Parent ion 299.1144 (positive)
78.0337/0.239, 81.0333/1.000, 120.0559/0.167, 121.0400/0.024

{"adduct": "[M+H]+", "formula": "C15H14N4O3", "fragments": "120.0559 C6H6N3+, 81.0333 C5H5O+, 78.0337 C5H4N+", "smiles": "O=C(CCc1nc(-c2ccccn2)no1)NCc1ccco1", "instrument": "Bruker timsTOF Pro 2", "collision_energy": "60 eV", "ccs": "169.1"}
